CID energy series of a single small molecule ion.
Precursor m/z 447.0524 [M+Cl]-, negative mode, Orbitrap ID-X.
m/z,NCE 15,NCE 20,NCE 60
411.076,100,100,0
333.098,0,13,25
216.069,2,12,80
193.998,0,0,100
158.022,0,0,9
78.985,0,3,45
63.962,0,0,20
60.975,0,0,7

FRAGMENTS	411.076 C16H19ClF3N2O3S-, 333.098 C15H17ClF3N2O-, 78.985 CH3O2S-, 63.962 O2S-
FORMULA	C16H20ClF3N2O3S
SMILES	CS(=O)(=O)N(CC(=O)Nc1cc(C(F)(F)F)ccc1Cl)C1CCCCC1
